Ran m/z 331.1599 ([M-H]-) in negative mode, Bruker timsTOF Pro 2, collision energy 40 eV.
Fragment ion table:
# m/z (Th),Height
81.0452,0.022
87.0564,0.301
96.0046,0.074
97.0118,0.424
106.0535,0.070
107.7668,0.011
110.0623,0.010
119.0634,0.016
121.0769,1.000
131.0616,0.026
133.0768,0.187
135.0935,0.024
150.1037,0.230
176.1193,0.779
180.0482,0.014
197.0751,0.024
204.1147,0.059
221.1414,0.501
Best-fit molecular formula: C17H24N4OS
Detected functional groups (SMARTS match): amide, tertiary amine, piperidine, thiophene, pyrazole
Translate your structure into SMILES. C1(c2ccn[nH]2)CCCN(C(C)C(=O)NCCc2cccs2)C1
